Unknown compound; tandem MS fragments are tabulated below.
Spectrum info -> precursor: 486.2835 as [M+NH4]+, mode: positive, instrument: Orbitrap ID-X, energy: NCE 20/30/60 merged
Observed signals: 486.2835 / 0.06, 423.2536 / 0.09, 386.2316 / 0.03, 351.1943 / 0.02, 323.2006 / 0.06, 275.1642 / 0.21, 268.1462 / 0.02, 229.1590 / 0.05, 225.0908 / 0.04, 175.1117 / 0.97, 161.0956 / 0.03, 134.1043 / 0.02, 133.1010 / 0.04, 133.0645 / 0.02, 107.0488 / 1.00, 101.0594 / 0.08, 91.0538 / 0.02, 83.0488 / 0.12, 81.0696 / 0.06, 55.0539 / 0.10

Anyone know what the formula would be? C28H36O6. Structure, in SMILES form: CCC(C)(Oc1ccc(C2(c3ccc(OC(C)(CC)C(=O)O)cc3)CCCCC2)cc1)C(=O)O. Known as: clinofibrate.
